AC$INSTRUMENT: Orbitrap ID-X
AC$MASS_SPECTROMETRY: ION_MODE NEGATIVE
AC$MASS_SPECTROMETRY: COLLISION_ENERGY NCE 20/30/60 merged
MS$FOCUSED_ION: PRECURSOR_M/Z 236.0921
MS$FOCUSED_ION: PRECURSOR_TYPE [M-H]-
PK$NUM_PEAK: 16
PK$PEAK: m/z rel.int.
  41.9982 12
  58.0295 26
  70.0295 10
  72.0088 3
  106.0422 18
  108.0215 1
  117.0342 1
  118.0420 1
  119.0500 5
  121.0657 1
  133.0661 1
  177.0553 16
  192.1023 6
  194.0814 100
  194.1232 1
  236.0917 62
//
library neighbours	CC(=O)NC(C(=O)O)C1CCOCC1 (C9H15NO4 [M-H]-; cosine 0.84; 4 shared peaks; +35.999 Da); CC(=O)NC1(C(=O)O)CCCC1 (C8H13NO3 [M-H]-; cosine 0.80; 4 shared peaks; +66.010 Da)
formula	C12H15NO4
class	Organic acids and derivatives > Carboxylic acids and derivatives > Amino acids, peptides, and analogues
groups	carboxylic acid, amide, methoxy, benzene ring
name	2-acetamido-3-(4-methoxyphenyl)propanoic Acid
smiles	OC(=O)C(Cc1ccc(OC)cc1)NC(C)=O
